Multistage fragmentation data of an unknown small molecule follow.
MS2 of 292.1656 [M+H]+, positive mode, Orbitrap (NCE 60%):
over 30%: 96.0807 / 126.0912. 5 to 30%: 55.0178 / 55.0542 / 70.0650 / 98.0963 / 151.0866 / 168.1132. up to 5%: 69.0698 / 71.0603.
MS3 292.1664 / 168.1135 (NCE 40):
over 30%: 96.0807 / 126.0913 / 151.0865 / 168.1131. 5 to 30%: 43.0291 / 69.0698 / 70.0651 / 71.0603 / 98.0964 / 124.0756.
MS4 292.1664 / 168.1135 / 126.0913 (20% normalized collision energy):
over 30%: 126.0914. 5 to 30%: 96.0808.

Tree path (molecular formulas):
C15H22N3O3+, minus C7H8O2 gives C8H14N3O+, minus CH2N2 gives C7H12NO+
formula: C15H21N3O3
smiles: C1CC2COC(c3noc(C4CC45CCOC5)n3)CN2C1
